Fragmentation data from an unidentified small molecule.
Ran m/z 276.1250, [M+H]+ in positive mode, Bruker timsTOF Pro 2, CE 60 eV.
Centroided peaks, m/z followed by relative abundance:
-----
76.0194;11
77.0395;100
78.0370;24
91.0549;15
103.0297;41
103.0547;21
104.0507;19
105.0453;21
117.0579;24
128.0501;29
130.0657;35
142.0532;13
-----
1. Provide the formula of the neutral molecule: C16H13N5
2. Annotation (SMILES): N#Cc1cccnc1NCc1cnn(-c2ccccc2)c1
3. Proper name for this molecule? 2-{[(1-phenyl-1H-pyrazol-4-yl)methyl]amino}pyridine-3-carbonitrile
